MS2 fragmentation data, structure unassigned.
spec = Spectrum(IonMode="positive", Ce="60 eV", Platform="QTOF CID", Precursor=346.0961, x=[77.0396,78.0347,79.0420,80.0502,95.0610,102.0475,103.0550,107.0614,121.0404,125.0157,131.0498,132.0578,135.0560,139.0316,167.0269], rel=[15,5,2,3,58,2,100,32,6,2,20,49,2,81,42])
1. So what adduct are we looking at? [M+H]+
2. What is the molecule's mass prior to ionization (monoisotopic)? 345.0880
3. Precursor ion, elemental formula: C17H17ClN3O3+
4. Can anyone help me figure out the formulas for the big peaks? 167.0269 C9H8ClO+; 139.0316 C8H8Cl+; 131.0498 C9H7O+; 103.0550 C8H7+; 95.0610 C5H7N2+
5. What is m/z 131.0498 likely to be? C9H7O+
6. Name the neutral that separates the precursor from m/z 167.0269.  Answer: C8H9N3O2
7. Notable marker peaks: 125.0157 = chlorobenzyl; 77.0396 = phenyl
8. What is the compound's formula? C17H16ClN3O3
9. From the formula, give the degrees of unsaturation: 11
10. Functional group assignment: amide, benzene ring, pyridine, aryl chloride
11. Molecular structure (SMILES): n1cccc(NC(=O)CNC(=O)C2CCOc3ccc(Cl)cc32)c1
